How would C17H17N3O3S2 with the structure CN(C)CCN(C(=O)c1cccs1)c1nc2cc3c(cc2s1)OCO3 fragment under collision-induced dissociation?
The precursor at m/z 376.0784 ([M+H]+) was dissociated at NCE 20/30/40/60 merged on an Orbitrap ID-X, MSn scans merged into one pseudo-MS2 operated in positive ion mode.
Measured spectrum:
70.0647[2] C4H8N+ | 72.0804[52] C4H10N+ | 82.9949[2] C4H3S+ | 110.9896[100] C5H3OS+ | 331.0202[68] C15H11N2O3S2+ | 376.0780[36] C17H18N3O3S2+
